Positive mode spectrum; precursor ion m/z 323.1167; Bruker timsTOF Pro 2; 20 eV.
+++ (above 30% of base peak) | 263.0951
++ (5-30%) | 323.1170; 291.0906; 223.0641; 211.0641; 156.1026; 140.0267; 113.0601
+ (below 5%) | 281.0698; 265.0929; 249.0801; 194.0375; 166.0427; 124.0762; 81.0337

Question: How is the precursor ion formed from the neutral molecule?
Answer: [M+H]+
Question: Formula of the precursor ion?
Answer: C16H20ClN2O3+
Question: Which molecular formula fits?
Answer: C16H19ClN2O3
Question: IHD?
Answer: 8
Question: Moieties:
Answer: ester; lactam; methoxy; secondary amine; benzene ring; aryl chloride
Question: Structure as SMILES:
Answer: COC(=O)C(NC1CCN(c2cccc(Cl)c2)C1=O)C1CC1
